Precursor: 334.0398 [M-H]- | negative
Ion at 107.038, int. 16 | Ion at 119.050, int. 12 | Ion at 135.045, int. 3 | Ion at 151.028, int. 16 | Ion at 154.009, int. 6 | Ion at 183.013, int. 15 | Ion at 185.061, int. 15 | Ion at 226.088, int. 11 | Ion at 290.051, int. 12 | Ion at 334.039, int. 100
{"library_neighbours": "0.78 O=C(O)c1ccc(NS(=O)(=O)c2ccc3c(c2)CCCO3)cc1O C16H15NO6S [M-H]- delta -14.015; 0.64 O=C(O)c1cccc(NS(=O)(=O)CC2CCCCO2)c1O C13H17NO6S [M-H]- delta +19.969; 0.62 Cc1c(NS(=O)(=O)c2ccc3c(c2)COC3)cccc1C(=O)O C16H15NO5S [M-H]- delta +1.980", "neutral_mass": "335.0464", "candidate_formulas": "C12H15Cl2F4NO (+1.2 ppm), C15H13NO6S (+2.1 ppm), C10H17ClF2NO5P (-9.0 ppm); 91 CHNOPSFCl formulas within 10 ppm", "formula": "C15H13NO6S", "fragments": "183.013 C8H7O3S-; 151.028 C7H5NO3-; 107.038 C6H5NO-", "name": "4-(1,3-dihydro-2-benzofuran-5-sulfonamido)-2-hydroxybenzoic acid", "smiles": "O=C(O)c1ccc(NS(=O)(=O)c2ccc3c(c2)COC3)cc1O", "instrument": "Bruker timsTOF Pro 2", "collision_energy": "20/40/60 eV combined", "ccs": "171.0"}
